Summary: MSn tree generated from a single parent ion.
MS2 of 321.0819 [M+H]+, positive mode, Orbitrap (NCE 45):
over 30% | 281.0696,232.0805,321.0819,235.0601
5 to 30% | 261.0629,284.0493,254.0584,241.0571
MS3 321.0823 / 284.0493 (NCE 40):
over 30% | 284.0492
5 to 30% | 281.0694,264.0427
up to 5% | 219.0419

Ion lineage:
C14H11F6N2+, minus FH4N gives C14H7F5N+
- Which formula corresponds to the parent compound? C14H10F6N2
- Compound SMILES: Nc1ccc(-c2ccc(N)cc2C(F)(F)F)c(C(F)(F)F)c1
